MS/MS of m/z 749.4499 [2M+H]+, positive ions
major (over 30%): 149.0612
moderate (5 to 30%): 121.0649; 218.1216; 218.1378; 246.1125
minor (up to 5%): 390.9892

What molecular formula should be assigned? C21H30N2O4. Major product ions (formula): 246.1125 C14H16NO3+; 149.0612 C9H9O2+; 121.0649 C8H9O+. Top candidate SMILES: CCOc1ccccc1C(=O)N1CCCC1C(=O)N1CCCC(OC)CC1. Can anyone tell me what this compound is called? 1-[1-(2-ethoxybenzoyl)pyrrolidine-2-carbonyl]-4-methoxyazepane. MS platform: Bruker timsTOF Pro 2. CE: 60 eV. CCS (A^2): 275.3.
